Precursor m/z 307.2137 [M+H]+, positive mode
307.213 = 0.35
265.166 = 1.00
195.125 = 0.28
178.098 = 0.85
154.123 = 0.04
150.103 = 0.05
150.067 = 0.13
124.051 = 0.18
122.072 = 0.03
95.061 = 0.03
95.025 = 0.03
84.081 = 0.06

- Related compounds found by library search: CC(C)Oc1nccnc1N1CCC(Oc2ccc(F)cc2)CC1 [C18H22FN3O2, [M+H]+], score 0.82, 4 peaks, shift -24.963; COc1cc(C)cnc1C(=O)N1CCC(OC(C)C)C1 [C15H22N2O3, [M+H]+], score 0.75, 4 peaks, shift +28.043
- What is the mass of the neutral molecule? 306.2056
- What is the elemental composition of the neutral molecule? C16H26N4O2
- Top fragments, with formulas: 265.166 C13H21N4O2+; 195.125 C9H15N4O+; 178.098 C9H12N3O+; 150.067 C7H8N3O+; 124.051 C5H6N3O+
- Assigned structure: CCCC(=O)NC1CCCN(c2cncc(OC(C)C)n2)C1
- Instrument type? Bruker timsTOF Pro 2
- Energy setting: 20/40/60 eV combined
- CCS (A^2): 180.2
